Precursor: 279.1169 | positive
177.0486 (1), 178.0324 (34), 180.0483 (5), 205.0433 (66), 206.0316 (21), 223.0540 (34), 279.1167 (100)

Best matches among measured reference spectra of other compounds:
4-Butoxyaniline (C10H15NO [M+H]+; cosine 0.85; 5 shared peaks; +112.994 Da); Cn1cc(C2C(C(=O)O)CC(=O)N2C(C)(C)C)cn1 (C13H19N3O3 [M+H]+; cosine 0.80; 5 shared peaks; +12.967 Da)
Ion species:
[M+H]+
Formulas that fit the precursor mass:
C14H18N2O2S (+2.6 ppm), C12H20FO4P (+4.7 ppm), C6H14F4N6O2 (-6.5 ppm), C16H16F2O2 (-8.0 ppm), C8H18ClF3N4O (-9.0 ppm); 28 CHNOPSFCl formulas within 10 ppm
Top-ranked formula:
C14H18N2O2S
Degree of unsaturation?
7
Structure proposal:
CCC(C)NC(=O)Cc1nc(-c2ccco2)c(C)s1
MS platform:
Bruker timsTOF Pro 2
Collision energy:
20 eV
